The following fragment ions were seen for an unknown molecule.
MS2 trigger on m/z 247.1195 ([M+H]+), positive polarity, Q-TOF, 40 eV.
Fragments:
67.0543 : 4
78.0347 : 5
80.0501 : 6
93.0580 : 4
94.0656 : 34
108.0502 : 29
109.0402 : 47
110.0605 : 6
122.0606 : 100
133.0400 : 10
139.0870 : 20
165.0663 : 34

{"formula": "C12H14N4O2", "smiles": "COc1ccc(CNC(=O)c2cc(C)n[nH]2)cn1"}
